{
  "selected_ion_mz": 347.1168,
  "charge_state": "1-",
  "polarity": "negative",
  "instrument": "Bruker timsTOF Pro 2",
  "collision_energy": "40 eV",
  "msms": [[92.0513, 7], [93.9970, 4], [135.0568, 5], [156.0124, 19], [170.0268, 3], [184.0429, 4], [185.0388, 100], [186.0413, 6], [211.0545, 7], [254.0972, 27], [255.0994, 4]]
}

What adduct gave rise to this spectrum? [M-H]-
Candidate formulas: C16H23ClF2N2S (+0.6 ppm), C16H20N4O3S (-4.4 ppm), C11H26ClN2O6P (+6.8 ppm); 88 CHNOPSFCl formulas within 10 ppm
Write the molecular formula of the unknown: C16H20N4O3S
Fragment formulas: 254.0972 C11H16N3O2S-, 211.0545 C9H11N2O2S-, 185.0388 C7H9N2O2S-, 156.0124 C6H6NO2S-, 92.0513 C6H6N-
Which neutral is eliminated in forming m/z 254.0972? C5H3NO
Count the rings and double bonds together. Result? 9
Write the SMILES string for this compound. CNS(=O)(=O)c1ccccc1N1CCN(C(=O)c2ccc[nH]2)CC1
Annotated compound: N-methyl-2-[4-(1H-pyrrole-2-carbonyl)piperazin-1-yl]benzene-1-sulfonamide
